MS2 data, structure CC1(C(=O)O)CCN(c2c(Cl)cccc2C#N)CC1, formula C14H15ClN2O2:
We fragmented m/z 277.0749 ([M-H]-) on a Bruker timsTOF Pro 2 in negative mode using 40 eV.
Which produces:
[115.030,41] "C7H3N2-"
[129.060,2] "C9H7N-"
[151.007,100] "C7H4ClN2-"
[195.093,2] "C13H11N2-"
[233.083,6] "C13H14ClN2-"
CCS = 166.2
